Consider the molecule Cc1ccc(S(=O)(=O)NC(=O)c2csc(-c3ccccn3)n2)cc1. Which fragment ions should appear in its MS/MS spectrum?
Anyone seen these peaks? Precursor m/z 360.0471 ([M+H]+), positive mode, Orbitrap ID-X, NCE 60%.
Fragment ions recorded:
  207.0222  0.43
  189.0226  0.02
  188.0275  0.30 "C9H6N3S+"
  179.0273  0.03
  161.0164  1.00 "C8H5N2S+"
  152.0162  0.04 "C7H6NOS+"
  144.0553  0.05
  134.0056  0.05 "C7H4NS+"
  122.0056  0.06 "C6H4NS+"
  119.0600  0.14
  109.0645  0.26
  105.0444  0.05
  96.0440  0.25
  91.0539  0.77 "C7H7+"
  65.0383  0.10
  56.9791  0.12
